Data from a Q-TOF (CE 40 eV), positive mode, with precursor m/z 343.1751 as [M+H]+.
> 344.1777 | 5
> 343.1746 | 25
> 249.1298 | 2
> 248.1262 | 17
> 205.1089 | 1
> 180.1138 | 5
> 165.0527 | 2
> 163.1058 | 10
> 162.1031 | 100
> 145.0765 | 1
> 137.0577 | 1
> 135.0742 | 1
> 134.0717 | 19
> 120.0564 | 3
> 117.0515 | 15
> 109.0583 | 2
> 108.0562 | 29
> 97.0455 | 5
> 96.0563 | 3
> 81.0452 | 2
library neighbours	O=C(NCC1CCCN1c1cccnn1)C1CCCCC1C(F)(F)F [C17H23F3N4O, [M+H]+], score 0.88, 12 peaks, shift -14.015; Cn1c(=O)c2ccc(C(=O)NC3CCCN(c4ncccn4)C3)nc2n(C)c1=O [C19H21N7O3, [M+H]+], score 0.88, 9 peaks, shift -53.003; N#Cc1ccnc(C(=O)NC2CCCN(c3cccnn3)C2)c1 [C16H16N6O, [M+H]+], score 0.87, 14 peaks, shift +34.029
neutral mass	342.1667
formula	C16H21F3N4O
groups	amide, piperidine, trifluoromethyl
smiles	O=C(NC1CCCN(c2cccnn2)C1)C1(C(F)(F)F)CCCC1
name	N-[1-(pyridazin-3-yl)piperidin-3-yl]-1-(trifluoromethyl)cyclopentane-1-carboxamide
